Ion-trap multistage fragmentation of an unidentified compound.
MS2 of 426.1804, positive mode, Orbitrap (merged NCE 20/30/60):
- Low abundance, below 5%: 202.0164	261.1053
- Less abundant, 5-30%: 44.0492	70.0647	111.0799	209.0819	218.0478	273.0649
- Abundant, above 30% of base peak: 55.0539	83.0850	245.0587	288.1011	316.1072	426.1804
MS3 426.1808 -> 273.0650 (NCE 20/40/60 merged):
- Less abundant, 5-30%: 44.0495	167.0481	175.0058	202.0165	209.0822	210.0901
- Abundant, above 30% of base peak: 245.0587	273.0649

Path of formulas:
C21H25ClN7O+ -(C9H15NO)-> C12H10ClN6+
ADDUCT: [M+H]+
FORMULA: C21H24ClN7O
SMILES: O=C(CC1CCCC1)N1CCN(c2ncnc3c2nnn3-c2ccc(Cl)cc2)CC1
